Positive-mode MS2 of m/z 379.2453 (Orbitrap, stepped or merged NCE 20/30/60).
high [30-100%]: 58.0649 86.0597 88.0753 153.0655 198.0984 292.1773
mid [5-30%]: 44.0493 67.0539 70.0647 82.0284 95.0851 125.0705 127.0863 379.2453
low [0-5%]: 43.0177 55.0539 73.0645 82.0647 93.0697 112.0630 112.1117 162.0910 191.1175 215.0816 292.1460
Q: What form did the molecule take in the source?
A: [M+H]+
Q: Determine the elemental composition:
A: C18H30N6O3
Q: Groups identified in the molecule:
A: amide, tertiary amine, morpholine
Q: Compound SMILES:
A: CN(C)C(=O)Cn1cc(C(=O)NCC2(N3CCOCC3)CCCCC2)nn1
